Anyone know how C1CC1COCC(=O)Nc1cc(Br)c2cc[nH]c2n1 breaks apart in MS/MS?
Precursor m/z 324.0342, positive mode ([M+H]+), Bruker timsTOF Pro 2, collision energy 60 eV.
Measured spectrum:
DOMINANT (> 30 %):
116.037, 118.053, 194.955, 223.982
INTERMEDIATE (5–30 %):
133.064, 143.048, 144.055, 145.064
CCS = 168.7
